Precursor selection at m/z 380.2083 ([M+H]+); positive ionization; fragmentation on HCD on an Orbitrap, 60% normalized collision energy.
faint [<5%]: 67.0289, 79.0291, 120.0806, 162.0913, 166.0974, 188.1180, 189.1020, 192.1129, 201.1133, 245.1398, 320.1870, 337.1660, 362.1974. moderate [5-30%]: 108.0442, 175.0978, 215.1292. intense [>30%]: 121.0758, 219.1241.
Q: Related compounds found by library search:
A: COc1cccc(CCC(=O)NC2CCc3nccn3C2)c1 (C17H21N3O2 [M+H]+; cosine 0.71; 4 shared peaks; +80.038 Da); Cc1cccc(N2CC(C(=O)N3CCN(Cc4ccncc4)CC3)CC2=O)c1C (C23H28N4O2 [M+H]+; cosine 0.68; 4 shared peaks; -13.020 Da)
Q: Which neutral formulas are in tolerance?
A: C21H25N5O2 (+0.5 ppm), C18H29ClF3N3 (+2.1 ppm), C19H30N3O3P (-3.8 ppm), C20H30ClN3O2 (-4.3 ppm); 23 CHNOPSFCl formulas within 5 ppm
Q: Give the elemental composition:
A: C21H25N5O2
Q: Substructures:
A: amide; ketone; aniline nitrogen; benzene ring; piperazine; pyrrolidine; pyrimidine
Q: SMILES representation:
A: CC(=O)c1ccc(N2CCN(C(=O)c3cc(N4CCCC4)ncn3)CC2)cc1
